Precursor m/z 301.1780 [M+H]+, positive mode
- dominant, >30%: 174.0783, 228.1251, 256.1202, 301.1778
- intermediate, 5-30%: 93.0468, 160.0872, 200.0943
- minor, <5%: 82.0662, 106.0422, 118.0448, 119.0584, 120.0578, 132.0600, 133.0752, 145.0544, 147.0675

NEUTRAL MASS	300.1699
CANDIDATE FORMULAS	C12H21FN6O2 (-0.9 ppm), C15H20N6O (+2.9 ppm), C19H24O3 (-6.1 ppm), C14H24N2O5 (+7.3 ppm), C17H29ClS (+9.6 ppm); 22 CHNOPSFCl formulas within 10 ppm
FORMULA	C15H20N6O
NEUTRAL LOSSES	C2H7N (dimethylamine or ethylamine) to 256.1202
SMILES	CN(C)C(=O)C1CCN(c2cncc(-n3cccn3)n2)CC1
INSTRUMENT	Bruker timsTOF Pro 2
COLLISION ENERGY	20/40/60 eV combined
CCS	172.6
